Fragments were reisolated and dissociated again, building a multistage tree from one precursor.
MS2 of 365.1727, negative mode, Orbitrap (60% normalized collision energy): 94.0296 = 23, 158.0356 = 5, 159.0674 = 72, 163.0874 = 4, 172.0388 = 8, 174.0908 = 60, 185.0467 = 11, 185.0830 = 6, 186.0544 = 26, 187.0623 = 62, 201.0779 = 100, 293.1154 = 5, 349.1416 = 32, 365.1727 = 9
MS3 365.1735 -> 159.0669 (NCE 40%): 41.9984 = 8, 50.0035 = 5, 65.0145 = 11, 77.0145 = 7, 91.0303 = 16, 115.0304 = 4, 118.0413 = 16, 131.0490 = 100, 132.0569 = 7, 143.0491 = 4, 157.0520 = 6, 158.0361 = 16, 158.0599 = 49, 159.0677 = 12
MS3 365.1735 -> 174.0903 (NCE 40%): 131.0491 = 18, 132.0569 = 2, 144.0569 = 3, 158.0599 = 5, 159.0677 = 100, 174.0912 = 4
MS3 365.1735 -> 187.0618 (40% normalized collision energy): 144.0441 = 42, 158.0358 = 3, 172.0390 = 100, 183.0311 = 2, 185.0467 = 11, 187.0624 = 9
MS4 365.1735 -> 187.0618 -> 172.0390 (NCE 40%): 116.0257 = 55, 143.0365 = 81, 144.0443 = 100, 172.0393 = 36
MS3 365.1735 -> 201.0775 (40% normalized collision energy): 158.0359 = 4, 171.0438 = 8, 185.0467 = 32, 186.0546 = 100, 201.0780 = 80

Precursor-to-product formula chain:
C19H21N6O2- -(C11H14N2O2)-> C8H7N4-
C19H21N6O2- -(C10H11N2O2)-> C9H10N4-
C19H21N6O2- -(C10H14N2O)-> C9H7N4O- -(CH3)-> C8H4N4O-
C19H21N6O2- -(C9H12N2O)-> C10H9N4O-
adduct	[M-H]-
formula	C19H22N6O2
smiles	CN(C)c1nc2ccc(NC(=O)c3cncc(N4CCOCC4)c3)cc2[nH]1
